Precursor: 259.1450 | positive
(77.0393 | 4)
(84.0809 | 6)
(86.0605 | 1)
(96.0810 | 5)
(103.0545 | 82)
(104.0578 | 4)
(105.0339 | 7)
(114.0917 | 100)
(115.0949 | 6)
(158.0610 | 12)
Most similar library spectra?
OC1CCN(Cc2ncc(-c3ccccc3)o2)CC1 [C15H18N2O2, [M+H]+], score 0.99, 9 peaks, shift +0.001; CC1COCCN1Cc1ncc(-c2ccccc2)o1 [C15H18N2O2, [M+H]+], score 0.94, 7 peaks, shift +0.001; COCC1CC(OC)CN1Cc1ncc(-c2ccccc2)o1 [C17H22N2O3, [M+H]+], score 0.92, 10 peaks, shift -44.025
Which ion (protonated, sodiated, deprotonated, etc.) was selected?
[M+H]+
Exact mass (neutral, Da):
258.1368
Elemental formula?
C15H18N2O2
Informative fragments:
84.0809 = tetrahydropyridinium (piperidine type), 77.0393 = phenyl
Structure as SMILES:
o1c(-c2ccccc2)cnc1CN1CCCC(O)C1
Name:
1-[(5-phenyl-1,3-oxazol-2-yl)methyl]piperidin-3-ol
Instrument:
Bruker timsTOF Pro 2
Energy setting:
40 eV
Collision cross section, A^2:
165.3
